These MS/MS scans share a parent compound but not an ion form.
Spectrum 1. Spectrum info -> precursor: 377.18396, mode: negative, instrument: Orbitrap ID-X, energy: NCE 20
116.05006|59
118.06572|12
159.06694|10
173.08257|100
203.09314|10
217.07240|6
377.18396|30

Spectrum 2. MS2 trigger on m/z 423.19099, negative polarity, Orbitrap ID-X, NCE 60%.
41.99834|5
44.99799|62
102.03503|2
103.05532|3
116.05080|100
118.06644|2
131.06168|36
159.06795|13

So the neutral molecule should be 378.1912 from 377.18396 as [M-H]-; 378.1928 from 423.19099 as [M+HCOO]-.
1. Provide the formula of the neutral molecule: C19H22N8O
2. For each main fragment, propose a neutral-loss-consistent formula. from the [M+HCOO]- precursor, 159.06795 C8H7N4-; 131.06168 C8H7N2-; 41.99834 CNO-
3. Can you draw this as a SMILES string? Cc1ccc(-c2nnn(CC(=O)NC3CCCN(c4cccnn4)C3)n2)cc1
4. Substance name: 2-[5-(4-methylphenyl)-2H-1,2,3,4-tetrazol-2-yl]-N-[1-(pyridazin-3-yl)piperidin-3-yl]acetamide
